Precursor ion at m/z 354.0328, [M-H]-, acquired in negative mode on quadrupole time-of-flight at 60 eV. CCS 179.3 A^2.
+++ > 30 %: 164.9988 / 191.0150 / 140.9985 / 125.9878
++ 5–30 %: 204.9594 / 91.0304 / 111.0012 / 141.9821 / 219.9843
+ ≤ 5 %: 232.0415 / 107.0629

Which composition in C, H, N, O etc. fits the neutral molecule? C14H14ClN3O4S
Which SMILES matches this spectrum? COc1ccc(S(=O)(=O)Nc2cccc(NC(N)=O)c2)cc1Cl
Give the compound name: [3-(3-chloro-4-methoxybenzenesulfonamido)phenyl]urea
